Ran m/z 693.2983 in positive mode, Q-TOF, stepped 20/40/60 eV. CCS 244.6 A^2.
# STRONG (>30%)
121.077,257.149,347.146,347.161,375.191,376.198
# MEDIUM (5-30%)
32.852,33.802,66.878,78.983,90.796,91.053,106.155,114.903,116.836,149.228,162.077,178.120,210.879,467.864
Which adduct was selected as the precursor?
[2M+H]+
Which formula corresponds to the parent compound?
C17H22N4O2S
What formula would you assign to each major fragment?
121.077 C7H9N2+; 91.053 C7H7+
Give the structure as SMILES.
O=S(=O)(c1cccc(NCc2nccn2C2CC2)c1)N1CCCC1
